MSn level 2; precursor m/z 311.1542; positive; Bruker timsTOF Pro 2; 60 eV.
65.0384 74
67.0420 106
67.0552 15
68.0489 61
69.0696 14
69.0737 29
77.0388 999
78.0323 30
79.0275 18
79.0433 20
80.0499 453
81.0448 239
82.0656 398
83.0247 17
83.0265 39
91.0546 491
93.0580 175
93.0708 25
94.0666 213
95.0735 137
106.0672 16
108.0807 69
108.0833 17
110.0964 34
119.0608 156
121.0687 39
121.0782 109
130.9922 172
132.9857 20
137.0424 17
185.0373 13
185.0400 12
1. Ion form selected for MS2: [M+H]+
2. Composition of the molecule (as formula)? C14H22N4O2S
3. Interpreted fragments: 91.0546 C7H7+, 82.0656 C5H8N+, 81.0448 C4H5N2+, 80.0499 C5H6N+, 77.0388 C6H5+
4. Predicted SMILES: NC1CC(NS(=O)(=O)c2cnn(CC3CC3)c2)C12CCC2
